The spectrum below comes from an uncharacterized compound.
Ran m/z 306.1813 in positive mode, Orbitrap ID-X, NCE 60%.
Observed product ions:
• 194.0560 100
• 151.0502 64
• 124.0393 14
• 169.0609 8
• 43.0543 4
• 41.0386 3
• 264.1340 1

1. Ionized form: [M+H]+
2. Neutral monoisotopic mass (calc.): 305.1739
3. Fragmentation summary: 194.0560 C8H8N3O3+; 43.0543 C3H7+
4. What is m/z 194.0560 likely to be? C8H8N3O3+
5. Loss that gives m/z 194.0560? C8H16
6. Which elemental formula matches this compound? C16H23N3O3
7. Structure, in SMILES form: CCCOc1ccnc2c1c(=O)n(CCC(C)C)c(=O)n2C
